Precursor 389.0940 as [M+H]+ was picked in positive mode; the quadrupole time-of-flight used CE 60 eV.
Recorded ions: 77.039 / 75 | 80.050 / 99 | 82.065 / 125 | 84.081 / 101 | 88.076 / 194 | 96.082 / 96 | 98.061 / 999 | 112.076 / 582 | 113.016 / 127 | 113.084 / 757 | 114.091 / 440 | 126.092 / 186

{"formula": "C16H21ClN2O5S", "fragments": "113.084 C6H11NO+, 112.076 C6H10NO+, 98.061 C5H8NO+", "smiles": "Cc1c(C(=O)O)cc(Cl)cc1S(=O)(=O)N1CCC2OCCN(C)C2C1"}
